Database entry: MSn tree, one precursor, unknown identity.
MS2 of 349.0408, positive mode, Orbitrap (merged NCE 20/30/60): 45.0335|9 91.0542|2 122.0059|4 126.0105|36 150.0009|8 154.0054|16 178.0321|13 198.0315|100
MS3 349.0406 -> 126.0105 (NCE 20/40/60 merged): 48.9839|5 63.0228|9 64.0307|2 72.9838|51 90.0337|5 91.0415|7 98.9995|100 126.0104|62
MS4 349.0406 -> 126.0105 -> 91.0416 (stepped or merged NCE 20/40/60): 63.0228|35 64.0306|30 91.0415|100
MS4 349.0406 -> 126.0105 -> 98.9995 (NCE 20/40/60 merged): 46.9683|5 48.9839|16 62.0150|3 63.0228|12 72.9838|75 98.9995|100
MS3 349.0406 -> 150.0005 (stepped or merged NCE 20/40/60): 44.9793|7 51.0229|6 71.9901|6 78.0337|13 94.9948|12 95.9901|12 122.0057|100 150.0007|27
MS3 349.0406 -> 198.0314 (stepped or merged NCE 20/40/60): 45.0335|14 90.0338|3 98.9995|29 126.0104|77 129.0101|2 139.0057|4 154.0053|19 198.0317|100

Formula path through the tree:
C16H14ClN2O3S+ -(C10H9NO3S)-> C6H5ClN+ -(Cl)-> C6H5N+
C16H14ClN2O3S+ -(C10H9NO3S)-> C6H5ClN+ -(CHN)-> C5H4Cl+
C16H14ClN2O3S+ -(C9H10ClNO2)-> C7H4NOS+
C16H14ClN2O3S+ -(C7H5NOS)-> C9H9ClNO2+
Q: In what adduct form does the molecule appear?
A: [M+H]+
Q: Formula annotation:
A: C16H13ClN2O3S
Q: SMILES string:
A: O=C(Nc1ccc(Cl)cc1)OCCSc1nc2ccccc2o1
